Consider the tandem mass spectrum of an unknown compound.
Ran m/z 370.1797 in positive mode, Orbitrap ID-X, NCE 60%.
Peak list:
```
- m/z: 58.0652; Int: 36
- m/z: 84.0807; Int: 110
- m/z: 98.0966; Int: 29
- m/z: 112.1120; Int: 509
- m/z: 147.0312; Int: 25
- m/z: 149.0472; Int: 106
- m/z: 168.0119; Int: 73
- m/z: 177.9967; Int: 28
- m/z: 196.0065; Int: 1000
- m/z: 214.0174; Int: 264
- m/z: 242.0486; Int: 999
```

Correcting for [M+H]+, the parent compound comes out at 370.1797 - 1.0073 = 369.1724 Da.
Searched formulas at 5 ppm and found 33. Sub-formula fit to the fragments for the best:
C17H27N3O4S +0.5 ppm, 100%
C15H29F2N3OS2 +1.1 ppm, 93%
C10H27N9O2S2 -1.3 ppm, 94%
Scoring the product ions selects C17H27N3O4S (mass error +0.5 ppm, RDBE 6).
Product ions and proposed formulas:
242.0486 C10H12NO4S+, loss of C7H16N2
214.0174 C8H8NO4S+, loss of C9H20N2
196.0065 C8H6NO3S+, loss of C9H22N2O
168.0119 C7H6NO2S+, loss of C10H22N2O2
149.0472 C8H7NO2+, loss of C9H21N2O2S
112.1120 C7H14N+, loss of C10H14N2O4S
84.0807 C5H10N+, loss of C12H18N2O4S
Substructure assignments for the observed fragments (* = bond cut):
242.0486 *C(=O)c1cc(S(=O)(=O)CC)c(N)cc1OC
214.0174 *C(=O)c1cc(S(*)(=O)=O)c(N)cc1OC
149.0472 *C(=O)c1cc(*)c(N)cc1OC
112.1120 *CC1CCCN1CC
Predicted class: Benzenoids > Benzene and substituted derivatives > Benzoic acids and derivatives
Identified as amisulpride (C17H27N3O4S); SMILES: CCN1CCCC1CNC(=O)c1cc(S(=O)(=O)CC)c(N)cc1OC
